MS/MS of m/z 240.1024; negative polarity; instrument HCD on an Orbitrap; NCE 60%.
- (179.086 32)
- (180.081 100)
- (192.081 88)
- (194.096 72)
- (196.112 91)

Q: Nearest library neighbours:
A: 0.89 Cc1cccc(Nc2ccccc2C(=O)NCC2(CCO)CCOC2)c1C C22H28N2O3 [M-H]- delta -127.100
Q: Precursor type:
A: [M-H]-
Q: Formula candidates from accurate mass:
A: C15H15NO2 (-2.5 ppm), C6H17FN5O2P (-3.0 ppm), C7H17ClFN5O (-3.7 ppm); 7 CHNOPSFCl formulas within 5 ppm
Q: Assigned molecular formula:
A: C15H15NO2
Q: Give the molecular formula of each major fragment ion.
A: 196.112 C14H14N-; 194.096 C14H12N-; 192.081 C14H10N-; 180.081 C13H10N-; 179.086 C14H11-
Q: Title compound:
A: mefenamic acid
Q: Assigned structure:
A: c1cccc(C(=O)O)c1Nc1cccc(C)c1C
